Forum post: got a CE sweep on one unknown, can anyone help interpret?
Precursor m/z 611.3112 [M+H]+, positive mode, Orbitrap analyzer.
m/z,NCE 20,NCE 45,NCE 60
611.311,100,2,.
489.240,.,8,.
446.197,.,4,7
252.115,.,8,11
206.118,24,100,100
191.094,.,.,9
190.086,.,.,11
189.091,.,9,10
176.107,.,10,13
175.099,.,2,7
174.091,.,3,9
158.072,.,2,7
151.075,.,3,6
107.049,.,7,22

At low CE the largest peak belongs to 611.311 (C37H43N2O6+); by high CE, 206.118 (C12H16NO2+) is largest.
{"fragments": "252.115 C17H16O2+, 206.118 C12H16NO2+, 190.086 C11H12NO2+, 189.091 C12H13O2+, 176.107 C11H14NO+, 107.049 C7H7O+", "formula": "C37H42N2O6", "class": "Benzylisoquinolines", "smiles": "COc1cc2c(cc1OC)C(Cc1ccc(O)c(Oc3cc4c(cc3OC)CCN(C)C4Cc3ccc(O)cc3)c1)N(C)CC2", "name": "Liensinine"}
